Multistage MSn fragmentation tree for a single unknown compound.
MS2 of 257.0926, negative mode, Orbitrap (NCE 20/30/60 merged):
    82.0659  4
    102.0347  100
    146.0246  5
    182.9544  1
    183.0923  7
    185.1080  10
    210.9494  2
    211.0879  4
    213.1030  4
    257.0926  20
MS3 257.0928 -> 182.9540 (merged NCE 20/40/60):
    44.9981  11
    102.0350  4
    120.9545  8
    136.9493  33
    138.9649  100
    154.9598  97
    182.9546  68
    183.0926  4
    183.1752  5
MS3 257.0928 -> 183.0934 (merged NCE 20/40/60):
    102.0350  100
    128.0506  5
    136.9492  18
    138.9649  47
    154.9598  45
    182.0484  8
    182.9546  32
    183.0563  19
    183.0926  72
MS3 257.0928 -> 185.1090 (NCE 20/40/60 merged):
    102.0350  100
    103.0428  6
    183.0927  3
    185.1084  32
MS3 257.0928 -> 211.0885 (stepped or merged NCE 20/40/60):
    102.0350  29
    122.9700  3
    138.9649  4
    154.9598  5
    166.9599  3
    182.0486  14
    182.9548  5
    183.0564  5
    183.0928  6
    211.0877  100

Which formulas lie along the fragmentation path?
C14H13N2O3- -(C2H2O3)-> C12H11N2-
C14H13N2O3- -(C2O3)-> C12H13N2-
C14H13N2O3- -(CH2O2)-> C13H11N2O-
Q: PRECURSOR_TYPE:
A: [M-H]-
Q: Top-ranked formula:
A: C14H14N2O3
Q: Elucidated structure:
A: N1(C(=O)c2ccc(C#N)cc2)CCCCC1C(=O)O
